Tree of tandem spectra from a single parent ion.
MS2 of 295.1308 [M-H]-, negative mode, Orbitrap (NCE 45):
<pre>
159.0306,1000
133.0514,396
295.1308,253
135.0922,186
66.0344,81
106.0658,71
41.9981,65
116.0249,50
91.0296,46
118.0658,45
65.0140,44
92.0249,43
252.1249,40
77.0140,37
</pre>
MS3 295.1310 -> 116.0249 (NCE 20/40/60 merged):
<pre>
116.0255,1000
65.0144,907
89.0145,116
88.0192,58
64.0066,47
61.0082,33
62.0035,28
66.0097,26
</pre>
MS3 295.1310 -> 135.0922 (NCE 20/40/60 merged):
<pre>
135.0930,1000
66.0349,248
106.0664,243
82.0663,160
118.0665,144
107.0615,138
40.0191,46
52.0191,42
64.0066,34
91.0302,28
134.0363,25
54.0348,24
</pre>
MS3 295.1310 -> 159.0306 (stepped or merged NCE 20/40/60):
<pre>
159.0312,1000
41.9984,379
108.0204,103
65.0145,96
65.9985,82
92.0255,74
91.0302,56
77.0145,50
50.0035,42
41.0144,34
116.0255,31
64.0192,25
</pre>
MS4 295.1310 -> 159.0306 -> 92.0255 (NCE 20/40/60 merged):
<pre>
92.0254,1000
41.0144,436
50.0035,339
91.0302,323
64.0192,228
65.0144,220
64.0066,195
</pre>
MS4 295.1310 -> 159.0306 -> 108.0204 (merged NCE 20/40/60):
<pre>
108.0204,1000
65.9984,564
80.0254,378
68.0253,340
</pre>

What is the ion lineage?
C15H15N6O- -(C9H13N3O)-> C6H2N3-
C15H15N6O- -(C7H4N4O)-> C8H11N2-
C15H15N6O- -(C8H12N2)-> C7H3N4O- -(C3HNO)-> C4H2N3-
C15H15N6O- -(C8H12N2)-> C7H3N4O- -(C3HN)-> C4H2N3O-
Empirical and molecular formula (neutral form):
C15H16N6O
Structure, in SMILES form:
Cn1nc2c(c1C(=O)Nc1ccc3ncnn3c1)CCCC2
